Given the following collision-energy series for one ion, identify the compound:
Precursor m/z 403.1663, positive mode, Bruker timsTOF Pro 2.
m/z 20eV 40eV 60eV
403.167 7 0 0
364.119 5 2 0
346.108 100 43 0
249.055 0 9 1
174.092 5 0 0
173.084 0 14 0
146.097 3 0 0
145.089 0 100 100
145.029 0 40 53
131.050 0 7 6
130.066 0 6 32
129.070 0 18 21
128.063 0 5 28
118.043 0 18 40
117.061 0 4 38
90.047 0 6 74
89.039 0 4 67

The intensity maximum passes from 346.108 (C21H16NO4+) at low energy to 145.089 (C10H11N+) at high energy.
- So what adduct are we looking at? [M+H]+
- Which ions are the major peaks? 346.108 C21H16NO4+, 173.084 C11H11NO+, 145.089 C10H11N+, 145.029 C9H5O2+, 130.066 C9H8N+, 129.070 C10H9+, 128.063 C10H8+, 118.043 C8H6O+
- So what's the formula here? C24H22N2O4
- In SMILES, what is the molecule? O=C(NC1CC1)c1ccc(CN(C(=O)c2cc3ccccc3c(=O)o2)C2CC2)cc1
- Which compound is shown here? N-cyclopropyl-N-{[4-(cyclopropylcarbamoyl)phenyl]methyl}-1-oxo-1H-isochromene-3-carboxamide
